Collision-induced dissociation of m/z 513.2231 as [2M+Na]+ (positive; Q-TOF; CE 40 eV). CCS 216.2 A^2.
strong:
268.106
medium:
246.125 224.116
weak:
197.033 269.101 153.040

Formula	C13H15N3O2
Fragments	268.106 C13H15N3NaO2+; 224.116 C12H15N3Na+
Smiles	c1ccc(C(=O)O)c2nc(CN3CCCC3)cn12
